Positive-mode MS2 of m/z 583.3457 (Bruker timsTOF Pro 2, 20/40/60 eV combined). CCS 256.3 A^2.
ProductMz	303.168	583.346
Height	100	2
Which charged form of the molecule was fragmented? [2M+Na]+
What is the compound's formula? C15H24N2O3
Which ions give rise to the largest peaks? 303.168 C15H24N2NaO3+
